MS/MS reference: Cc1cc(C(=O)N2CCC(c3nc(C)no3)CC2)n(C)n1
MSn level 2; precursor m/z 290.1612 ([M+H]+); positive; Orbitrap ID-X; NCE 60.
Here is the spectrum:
141.066:4 123.055:100[C6H7N2O+] 83.024:18[C3H3N2O+] 82.065:2[C5H8N+] 67.054:9[C5H7+] 54.034:10[C3H4N+] 42.034:2[C2H4N+]
